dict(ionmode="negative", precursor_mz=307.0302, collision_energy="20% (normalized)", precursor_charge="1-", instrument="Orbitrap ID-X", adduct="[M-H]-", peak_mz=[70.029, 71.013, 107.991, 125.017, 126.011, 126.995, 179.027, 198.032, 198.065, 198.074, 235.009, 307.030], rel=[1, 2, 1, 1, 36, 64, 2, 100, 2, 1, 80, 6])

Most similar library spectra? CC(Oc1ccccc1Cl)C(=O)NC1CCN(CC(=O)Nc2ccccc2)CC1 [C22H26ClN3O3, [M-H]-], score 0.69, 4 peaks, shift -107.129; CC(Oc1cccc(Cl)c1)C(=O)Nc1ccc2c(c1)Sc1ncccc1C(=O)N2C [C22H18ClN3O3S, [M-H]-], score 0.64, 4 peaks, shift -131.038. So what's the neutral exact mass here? 308.0386. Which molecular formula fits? C14H13ClN2O2S. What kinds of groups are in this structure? amide, benzene ring, thiophene, aryl chloride. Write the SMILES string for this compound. CC(Oc1ccc(Cl)cc1)C(=O)NN=Cc1ccsc1.
